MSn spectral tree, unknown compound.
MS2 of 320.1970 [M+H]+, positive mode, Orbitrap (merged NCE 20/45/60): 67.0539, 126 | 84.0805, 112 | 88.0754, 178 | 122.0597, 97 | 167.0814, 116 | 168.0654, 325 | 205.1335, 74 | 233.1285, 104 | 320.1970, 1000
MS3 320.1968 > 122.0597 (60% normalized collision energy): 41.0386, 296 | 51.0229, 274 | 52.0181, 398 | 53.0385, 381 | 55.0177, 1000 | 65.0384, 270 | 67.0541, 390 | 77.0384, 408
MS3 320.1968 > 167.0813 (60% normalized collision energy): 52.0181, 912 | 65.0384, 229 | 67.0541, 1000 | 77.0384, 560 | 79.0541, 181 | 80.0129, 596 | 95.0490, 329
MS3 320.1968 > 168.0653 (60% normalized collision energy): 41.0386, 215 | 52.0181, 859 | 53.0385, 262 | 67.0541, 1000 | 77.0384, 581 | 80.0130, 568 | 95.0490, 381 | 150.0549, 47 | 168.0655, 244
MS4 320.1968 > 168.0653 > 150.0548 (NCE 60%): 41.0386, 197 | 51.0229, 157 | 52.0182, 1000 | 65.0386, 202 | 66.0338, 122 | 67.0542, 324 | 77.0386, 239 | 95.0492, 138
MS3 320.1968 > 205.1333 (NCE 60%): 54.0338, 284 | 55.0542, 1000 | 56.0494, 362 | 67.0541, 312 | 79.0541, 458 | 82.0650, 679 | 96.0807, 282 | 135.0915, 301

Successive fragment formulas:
C17H26N3O3+ -(C10H18N2O2)-> C7H8NO+
C17H26N3O3+ -(C9H15NO)-> C8H11N2O2+
C17H26N3O3+ -(C5H9NO2)-> C12H17N2O+
{"formula": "C17H25N3O3", "smiles": "O=C(NCC1(N2CCOCC2)CCC1)c1noc2c1CCCC2"}
